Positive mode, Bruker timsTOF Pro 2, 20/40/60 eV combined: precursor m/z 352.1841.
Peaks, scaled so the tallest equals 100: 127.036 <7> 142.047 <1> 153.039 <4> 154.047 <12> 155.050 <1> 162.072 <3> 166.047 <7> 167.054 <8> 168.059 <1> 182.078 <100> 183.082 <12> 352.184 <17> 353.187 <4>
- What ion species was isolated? [M+H]+
- Anyone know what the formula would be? C18H23F2N3O2
- Which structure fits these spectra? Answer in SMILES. CC(=O)NC1CCCN(C(=O)CN2CCCc3cc(F)c(F)cc32)C1
